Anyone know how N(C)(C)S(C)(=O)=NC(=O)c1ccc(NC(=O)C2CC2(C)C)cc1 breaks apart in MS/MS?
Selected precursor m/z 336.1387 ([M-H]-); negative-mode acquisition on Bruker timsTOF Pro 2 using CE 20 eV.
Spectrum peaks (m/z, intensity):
strong (>30%): 213.104 243.114
medium (5-30%): 227.120 277.065 [C13H13N2O3S-] 291.082 [C14H15N2O3S-] 336.139 [C16H22N3O3S-]
weak (<5%): 147.057 216.103 [C13H14NO2-] 248.076
Ion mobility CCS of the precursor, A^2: 193.4
